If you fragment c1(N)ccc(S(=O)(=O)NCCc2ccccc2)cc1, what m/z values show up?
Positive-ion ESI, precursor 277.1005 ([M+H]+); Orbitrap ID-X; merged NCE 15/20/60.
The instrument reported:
65.038 8
92.049 16 C6H6N+
105.070 16 C8H9+
108.044 13
110.060 6
120.081 3 C8H10N+
156.011 100 C6H6NO2S+
277.102 3 C14H17N2O2S+
